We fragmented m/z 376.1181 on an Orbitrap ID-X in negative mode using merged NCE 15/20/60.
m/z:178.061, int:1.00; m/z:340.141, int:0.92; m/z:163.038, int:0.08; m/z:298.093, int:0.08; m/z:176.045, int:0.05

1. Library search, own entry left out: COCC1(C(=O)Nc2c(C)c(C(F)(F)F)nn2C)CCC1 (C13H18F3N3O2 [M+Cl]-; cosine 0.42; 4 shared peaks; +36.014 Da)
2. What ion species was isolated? [M+Cl]-
3. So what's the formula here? C17H19N5O3
4. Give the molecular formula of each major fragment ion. 340.141 C17H18N5O3-; 298.093 C14H12N5O3-
5. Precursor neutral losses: ClH (hydrogen chloride) to 340.141
6. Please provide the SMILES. CCCn1c(C(=O)Nc2cccnc2)cc2c(=O)n(C)c(=O)n(C)c21
